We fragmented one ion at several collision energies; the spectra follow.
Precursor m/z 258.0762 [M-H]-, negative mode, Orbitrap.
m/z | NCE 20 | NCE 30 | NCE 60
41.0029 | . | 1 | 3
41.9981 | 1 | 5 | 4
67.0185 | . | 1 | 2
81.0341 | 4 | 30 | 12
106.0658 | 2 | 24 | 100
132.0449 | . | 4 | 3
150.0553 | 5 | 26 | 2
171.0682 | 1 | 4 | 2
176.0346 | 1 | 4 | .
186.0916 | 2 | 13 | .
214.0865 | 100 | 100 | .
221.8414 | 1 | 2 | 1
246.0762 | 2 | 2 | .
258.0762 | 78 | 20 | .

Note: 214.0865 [C13H12NO2-] is the top peak at low CE, replaced by 106.0658 [C7H8N-] once the energy is high.
Determine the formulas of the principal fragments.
214.0865 C13H12NO2-; 186.0916 C12H12NO-; 150.0553 C8H8NO2-; 106.0658 C7H8N-; 81.0341 C5H5O-
Candidate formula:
C14H13NO4
Report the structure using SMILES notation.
Cc1cc(NC(=O)c2ccoc2C)ccc1C(=O)O
